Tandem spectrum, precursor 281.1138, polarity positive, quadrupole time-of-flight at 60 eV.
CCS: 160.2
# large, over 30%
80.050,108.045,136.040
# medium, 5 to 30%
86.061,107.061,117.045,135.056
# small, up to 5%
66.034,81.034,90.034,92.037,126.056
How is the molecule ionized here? [M+H]+
What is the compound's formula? C13H16N2O5
Can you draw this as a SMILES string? Cc1ccc(C(=O)N2CCOCC2CC(=O)O)c(=O)[nH]1
Identify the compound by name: 2-[4-(6-methyl-2-oxo-1,2-dihydropyridine-3-carbonyl)morpholin-3-yl]acetic acid
